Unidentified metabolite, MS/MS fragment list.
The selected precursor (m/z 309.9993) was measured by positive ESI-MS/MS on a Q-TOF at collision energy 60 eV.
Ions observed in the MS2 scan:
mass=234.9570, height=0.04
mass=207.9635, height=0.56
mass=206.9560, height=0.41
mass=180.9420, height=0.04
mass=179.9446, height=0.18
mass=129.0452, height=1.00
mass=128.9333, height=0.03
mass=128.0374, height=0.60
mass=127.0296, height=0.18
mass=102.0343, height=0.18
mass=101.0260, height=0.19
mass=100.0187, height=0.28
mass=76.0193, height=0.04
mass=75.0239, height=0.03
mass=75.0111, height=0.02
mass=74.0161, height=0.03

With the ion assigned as [M+H]+, the free molecule has mass 309.9993 - 1.0073 = 308.9920.
Allowing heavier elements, C12H9BrFN3O fits at +2.3 ppm (RDBE 9).
Fragments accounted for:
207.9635 C8H5BrN2+, loss of C4H5FNO
129.0452 C8H5N2+, loss of C4H5BrFNO
128.0374 C8H4N2+, loss of C4H6BrFNO
127.0296 C8H3N2+, loss of C4H7BrFNO
Substructures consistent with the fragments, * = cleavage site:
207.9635 *c1cc(Br)c2nccnc2c1
129.0452 *c1cc(*)c2nccnc2c1
128.0374 *c1cc(*)c2nccnc2c1
127.0296 *c1cc(*)c2nccnc2c1
It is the C12H9BrFN3O compound drawn as O=C(NC1CC1F)c1cc(Br)c2nccnc2c1.
